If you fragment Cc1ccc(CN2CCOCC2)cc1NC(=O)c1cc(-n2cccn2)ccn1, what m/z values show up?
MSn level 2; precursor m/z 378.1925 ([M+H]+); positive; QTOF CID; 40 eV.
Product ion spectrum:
S (30-100%): 144.0563 [C8H6N3+]	273.1141 [C17H13N4+]	291.1245 [C17H15N4O+] | M (5-30%): 172.0512 [C9H6N3O+]	263.1296 [C16H15N4+]	276.1013 | W (0-5%): 146.0649	246.1041 [C16H12N3+]	264.1284
Collision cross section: 199.7
